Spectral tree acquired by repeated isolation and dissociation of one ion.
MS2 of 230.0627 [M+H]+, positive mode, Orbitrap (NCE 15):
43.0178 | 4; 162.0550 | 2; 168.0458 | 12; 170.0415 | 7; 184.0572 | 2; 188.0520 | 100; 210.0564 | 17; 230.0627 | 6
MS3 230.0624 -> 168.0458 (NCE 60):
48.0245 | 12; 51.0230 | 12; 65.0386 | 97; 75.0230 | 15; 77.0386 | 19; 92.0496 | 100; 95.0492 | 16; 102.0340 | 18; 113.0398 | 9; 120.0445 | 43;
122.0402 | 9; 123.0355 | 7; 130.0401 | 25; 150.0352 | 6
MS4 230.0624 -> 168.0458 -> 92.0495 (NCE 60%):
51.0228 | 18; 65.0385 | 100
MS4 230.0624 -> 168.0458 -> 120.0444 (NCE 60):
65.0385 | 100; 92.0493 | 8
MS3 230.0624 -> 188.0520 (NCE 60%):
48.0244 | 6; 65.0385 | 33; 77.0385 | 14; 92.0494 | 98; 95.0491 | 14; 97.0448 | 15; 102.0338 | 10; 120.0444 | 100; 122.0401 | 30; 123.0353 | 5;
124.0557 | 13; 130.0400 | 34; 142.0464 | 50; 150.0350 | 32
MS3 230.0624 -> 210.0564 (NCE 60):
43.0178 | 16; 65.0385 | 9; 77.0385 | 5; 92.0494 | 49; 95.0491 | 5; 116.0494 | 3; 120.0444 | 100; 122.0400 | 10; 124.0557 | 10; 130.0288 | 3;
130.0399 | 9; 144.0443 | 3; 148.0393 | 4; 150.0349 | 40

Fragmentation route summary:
C10H10F2NO3+ -(C2H3FO)-> C8H7FNO2+ -(C2HFO2)-> C6H6N+
C10H10F2NO3+ -(C2H3FO)-> C8H7FNO2+ -(CHFO)-> C7H6NO+
C10H10F2NO3+ -(C2H2O)-> C8H8F2NO2+
C10H10F2NO3+ -(FH)-> C10H9FNO3+
1. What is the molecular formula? C10H9F2NO3
2. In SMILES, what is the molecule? CC(=O)Nc1ccccc1C(F)(F)C(=O)O
